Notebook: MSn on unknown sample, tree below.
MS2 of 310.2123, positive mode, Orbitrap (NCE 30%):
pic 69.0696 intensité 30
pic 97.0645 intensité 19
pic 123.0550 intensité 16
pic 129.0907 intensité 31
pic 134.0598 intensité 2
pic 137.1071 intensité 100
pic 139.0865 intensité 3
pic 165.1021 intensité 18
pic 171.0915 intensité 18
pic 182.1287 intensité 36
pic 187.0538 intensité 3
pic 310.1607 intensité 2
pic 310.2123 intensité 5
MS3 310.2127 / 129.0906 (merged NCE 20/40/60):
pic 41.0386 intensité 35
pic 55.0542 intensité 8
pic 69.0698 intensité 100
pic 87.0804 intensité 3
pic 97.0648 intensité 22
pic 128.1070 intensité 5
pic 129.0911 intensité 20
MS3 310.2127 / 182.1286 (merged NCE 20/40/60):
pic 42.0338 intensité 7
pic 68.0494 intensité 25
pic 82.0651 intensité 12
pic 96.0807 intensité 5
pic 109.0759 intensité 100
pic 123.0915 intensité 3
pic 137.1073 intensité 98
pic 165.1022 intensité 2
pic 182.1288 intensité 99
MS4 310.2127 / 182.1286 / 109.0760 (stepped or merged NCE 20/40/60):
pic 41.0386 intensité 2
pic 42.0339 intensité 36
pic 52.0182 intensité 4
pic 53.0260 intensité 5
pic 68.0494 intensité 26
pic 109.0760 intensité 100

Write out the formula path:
C16H28N3O3+, minus C9H15N3O gives C7H13O2+
C16H28N3O3+, minus C7H12O2 gives C9H16N3O+, minus C3H7NO gives C6H9N2+
1. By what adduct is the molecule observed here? [M+H]+
2. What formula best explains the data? C16H27N3O3
3. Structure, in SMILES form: CCn1nc(C)c(CC(=O)NC(C)(C)CCC(=O)OC)c1C
